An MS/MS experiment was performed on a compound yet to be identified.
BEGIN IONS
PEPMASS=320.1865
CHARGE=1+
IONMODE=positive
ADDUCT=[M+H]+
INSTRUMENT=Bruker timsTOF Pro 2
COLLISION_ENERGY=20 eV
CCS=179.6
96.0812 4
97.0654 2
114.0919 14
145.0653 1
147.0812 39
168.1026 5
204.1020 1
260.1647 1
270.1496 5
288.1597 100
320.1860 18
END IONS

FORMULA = C18H25NO4
SMILES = COC1(CO)CCN(C(=O)C2CCc3cc(C)ccc3O2)CC1
